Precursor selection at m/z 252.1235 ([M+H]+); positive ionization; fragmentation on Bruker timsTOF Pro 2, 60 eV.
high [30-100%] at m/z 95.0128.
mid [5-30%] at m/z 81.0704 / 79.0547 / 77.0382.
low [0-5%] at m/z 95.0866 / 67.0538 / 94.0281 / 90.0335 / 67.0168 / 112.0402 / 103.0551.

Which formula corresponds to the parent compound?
C13H17NO4
Propose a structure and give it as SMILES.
O=C(O)CC1(NC(=O)c2ccco2)CCCCC1
